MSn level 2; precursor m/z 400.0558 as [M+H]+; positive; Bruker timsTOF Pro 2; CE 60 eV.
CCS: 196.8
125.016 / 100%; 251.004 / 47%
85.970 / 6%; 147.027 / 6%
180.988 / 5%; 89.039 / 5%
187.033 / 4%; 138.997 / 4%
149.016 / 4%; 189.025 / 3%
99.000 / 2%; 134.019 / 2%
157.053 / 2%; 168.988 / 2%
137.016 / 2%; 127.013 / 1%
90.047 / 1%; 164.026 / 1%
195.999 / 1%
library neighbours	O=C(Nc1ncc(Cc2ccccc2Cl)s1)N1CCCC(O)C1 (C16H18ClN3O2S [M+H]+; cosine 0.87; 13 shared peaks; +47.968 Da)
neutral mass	399.0478
formula	C16H18ClN3O3S2
fragments	251.004 C11H8ClN2OS+; 187.033 C10H7N2S+; 125.016 C7H6Cl+; 89.039 C7H5+; 85.970 C2NOS+
diagnostic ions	125.016 = chlorobenzyl
smiles	C1C(C)S(=O)(=O)CCN1C(=O)Nc1ncc(Cc2ccccc2Cl)s1
